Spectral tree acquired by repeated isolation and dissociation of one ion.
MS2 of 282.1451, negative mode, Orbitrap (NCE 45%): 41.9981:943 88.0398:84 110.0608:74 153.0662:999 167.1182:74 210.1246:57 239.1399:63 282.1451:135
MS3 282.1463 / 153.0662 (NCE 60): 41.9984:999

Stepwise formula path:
C13H20N3O4-, minus C6H11NO2 gives C7H9N2O2-
Adduct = [M-H]-
Formula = C13H21N3O4
Smiles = COCC(=O)NCCCN1C(=O)NC2(CCCC2)C1=O
